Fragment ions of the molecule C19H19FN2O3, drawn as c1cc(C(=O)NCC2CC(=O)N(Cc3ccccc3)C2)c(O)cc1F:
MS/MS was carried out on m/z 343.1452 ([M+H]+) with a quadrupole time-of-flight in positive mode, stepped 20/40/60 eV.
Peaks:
# mz  intensity  label
83.030  3  C5H4F+
91.055  100
111.025  2  C6H4FO+
139.020  29  C7H4FO2+
205.134  69  C12H17N2O+
343.146  27  C19H20FN2O3+
